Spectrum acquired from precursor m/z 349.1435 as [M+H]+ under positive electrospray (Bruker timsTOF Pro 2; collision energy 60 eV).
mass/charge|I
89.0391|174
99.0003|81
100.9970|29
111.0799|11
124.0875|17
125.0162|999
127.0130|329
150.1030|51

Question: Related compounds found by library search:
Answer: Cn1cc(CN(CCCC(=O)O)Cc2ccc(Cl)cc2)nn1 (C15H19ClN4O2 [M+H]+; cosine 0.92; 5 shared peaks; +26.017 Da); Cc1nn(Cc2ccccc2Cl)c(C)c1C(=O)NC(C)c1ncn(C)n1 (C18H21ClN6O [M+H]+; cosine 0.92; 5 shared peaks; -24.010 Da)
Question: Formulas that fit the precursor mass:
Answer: C17H21ClN4O2 (+2.6 ppm), C9H25ClN6O4S (+4.5 ppm), C14H27ClF2O3S (+7.1 ppm); 82 CHNOPSFCl formulas within 10 ppm
Question: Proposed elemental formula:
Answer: C17H21ClN4O2
Question: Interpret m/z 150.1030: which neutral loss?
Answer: C9H10ClNO2
Question: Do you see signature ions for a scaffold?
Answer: 125.0162 = chlorobenzyl
Question: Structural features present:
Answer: amide; benzene ring; aryl chloride
Question: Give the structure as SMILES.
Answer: C1Cc2nnc(CC)n2CC1NC(=O)COCc1ccccc1Cl
Question: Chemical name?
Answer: 2-[(2-chlorophenyl)methoxy]-N-{3-ethyl-5H,6H,7H,8H-[1,2,4]triazolo[4,3-a]pyridin-6-yl}acetamide
